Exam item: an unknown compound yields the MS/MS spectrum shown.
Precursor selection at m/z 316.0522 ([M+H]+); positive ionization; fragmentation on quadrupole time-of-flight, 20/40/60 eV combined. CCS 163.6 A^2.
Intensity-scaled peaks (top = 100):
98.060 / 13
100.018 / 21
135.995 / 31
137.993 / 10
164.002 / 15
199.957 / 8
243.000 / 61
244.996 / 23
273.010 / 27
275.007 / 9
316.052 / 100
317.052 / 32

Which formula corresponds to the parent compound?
C12H14ClN3O3S
Does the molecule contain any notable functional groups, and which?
primary amine, nitrile, sulfonamide, benzene ring, morpholine, aryl chloride
Report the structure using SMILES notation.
N#Cc1c(Cl)cccc1S(=O)(=O)N1CCOC(CN)C1
